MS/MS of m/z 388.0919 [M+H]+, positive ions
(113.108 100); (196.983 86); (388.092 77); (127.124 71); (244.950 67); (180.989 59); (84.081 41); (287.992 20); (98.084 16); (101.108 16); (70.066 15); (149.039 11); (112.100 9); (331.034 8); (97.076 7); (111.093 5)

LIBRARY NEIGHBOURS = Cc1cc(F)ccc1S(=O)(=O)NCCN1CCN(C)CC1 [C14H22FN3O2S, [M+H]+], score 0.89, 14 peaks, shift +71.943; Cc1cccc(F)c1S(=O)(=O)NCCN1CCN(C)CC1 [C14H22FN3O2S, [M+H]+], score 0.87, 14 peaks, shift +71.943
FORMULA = C16H22ClN3O2S2
SMILES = Cc1sc2ccc(Cl)cc2c1S(=O)(=O)NCCN1CCN(C)CC1
INSTRUMENT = Bruker timsTOF Pro 2
COLLISION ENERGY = 40 eV
CCS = 185.4
